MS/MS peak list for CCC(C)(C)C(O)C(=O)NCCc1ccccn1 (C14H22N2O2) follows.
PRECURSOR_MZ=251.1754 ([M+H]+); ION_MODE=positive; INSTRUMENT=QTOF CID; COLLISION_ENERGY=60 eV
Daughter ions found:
77.039: 6 C6H5+
78.034: 52 C5H4N+
79.054: 2
93.057: 4 C6H7N+
94.065: 33 C6H8N+
106.066: 100 C7H8N+
Collision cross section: 159.4
